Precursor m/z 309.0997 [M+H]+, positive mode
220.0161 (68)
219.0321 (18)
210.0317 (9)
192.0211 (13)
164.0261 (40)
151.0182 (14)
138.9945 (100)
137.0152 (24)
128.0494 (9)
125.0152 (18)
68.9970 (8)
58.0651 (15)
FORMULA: C15H17ClN2O3
FRAGMENTS: 220.0161 C11H7ClNO2+, 219.0321 C11H8ClN2O+, 192.0211 C10H7ClNO+, 164.0261 C9H7ClN+, 128.0494 C9H6N+, 125.0152 C7H6Cl+, 58.0651 C3H8N+
DIAGNOSTIC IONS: 125.0152 = chlorobenzyl
SMILES: COCCCNC(=O)Cc1cc(-c2ccc(Cl)cc2)on1
INSTRUMENT: Orbitrap ID-X
COLLISION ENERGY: 60% (normalized)
